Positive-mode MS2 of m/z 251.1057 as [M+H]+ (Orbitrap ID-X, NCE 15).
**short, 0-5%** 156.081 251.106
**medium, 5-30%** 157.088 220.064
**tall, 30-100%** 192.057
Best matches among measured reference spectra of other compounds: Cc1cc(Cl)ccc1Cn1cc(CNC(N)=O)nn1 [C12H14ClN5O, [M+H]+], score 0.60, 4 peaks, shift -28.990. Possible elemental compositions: C12H15ClN4 (-0.4 ppm), C9H18N2O4S (-1.2 ppm), C9H15F5O2 (-3.2 ppm), C9H16ClFN4O (-5.0 ppm); 11 CHNOPSFCl formulas within 5 ppm. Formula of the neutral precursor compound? C12H15ClN4. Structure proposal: CNC(C)c1cn(-c2ccc(Cl)cc2C)nn1.
